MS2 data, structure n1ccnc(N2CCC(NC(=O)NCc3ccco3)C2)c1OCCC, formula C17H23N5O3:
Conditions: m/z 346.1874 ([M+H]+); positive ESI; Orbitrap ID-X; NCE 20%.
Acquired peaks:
+++ (> 30 %):
223.156 [C11H19N4O+] / 249.135 [C12H17N4O2+] / 346.188 [C17H24N5O3+]
++ (5–30 %):
81.033 [C5H5O+]
